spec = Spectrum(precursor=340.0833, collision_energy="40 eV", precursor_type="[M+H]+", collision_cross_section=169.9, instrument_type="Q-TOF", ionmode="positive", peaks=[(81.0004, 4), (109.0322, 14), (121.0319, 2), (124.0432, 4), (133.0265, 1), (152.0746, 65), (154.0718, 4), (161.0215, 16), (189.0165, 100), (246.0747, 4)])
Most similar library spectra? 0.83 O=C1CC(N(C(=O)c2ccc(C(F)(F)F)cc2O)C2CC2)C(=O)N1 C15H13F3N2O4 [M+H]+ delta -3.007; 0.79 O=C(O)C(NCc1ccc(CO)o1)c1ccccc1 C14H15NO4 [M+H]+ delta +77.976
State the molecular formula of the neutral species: C13H16F3NO4S
SMILES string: CCS(=O)(=O)CCN(C)C(=O)c1ccc(C(F)(F)F)cc1O
